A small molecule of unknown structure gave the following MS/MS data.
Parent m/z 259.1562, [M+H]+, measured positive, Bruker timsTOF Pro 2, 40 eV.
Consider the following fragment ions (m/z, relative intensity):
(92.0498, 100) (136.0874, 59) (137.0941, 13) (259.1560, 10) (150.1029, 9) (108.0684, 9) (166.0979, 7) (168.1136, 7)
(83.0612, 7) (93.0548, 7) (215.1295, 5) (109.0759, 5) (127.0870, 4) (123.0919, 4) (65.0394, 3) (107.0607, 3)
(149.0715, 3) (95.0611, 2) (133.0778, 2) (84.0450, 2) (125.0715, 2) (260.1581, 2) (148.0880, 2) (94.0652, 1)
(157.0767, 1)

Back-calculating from [M+H]+, 259.1562 - 1.0073 yields a neutral mass of 258.1489 Da.
Considering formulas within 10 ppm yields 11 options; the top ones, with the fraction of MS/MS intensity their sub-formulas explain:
C11H19FN4O2 -1.1 ppm, 83%
C12H23N2O2P -3.1 ppm, 52%
C14H18N4O +3.3 ppm, 85%
C7H15FN10 +9.3 ppm, 75%
C11H22N4OS -9.7 ppm, 82%
Consensus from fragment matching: C14H18N4O (+3.3 ppm error, RDBE 8).
Breaking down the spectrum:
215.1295 C12H15N4+, loss of C2H4O
168.1136 C8H14N3O+, loss of C6H5N
166.0979 C8H12N3O+, loss of C6H7N
150.1029 C8H12N3+, loss of C6H7NO
136.0874 C7H10N3+, loss of C7H9NO
123.0919 C7H11N2+, loss of C7H8N2O
109.0759 C6H9N2+, loss of C8H10N2O
108.0684 C6H8N2+, loss of C8H11N2O
92.0498 C6H6N+, loss of C8H13N3O
Substructures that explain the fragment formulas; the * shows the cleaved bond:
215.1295 *N(Cc1cccnc1)c1cc(C)nc(C)n1
168.1136 *N(CCO)c1cc(C)nc(C)n1
166.0979 *N(CCO)c1cc(C)nc(C)n1
123.0919 *CN(*)Cc1cccnc1
These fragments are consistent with 2-[(2,6-dimethylpyrimidin-4-yl)[(pyridin-3-yl)methyl]amino]ethan-1-ol, C14H18N4O (Cc1cc(N(CCO)Cc2cccnc2)nc(C)n1).
